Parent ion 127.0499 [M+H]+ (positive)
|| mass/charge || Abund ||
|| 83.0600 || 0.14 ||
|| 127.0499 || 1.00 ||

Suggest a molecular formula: C5H6N2O2
Assigned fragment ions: 83.0600 C4H7N2+
Suggested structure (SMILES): Cn1cncc1C(=O)O
Instrument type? Orbitrap ID-X
Collision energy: NCE 20
